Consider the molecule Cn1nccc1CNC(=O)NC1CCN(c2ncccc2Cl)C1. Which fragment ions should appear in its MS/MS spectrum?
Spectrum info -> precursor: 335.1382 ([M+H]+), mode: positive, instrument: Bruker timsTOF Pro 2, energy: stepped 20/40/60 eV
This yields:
95.060	100
111.995	16
112.087	15
138.066	6
141.022	18
145.076	5
153.022	12
166.029	10
170.048	5
179.037	9
181.053	48
198.080	45
224.059	82
335.139	32
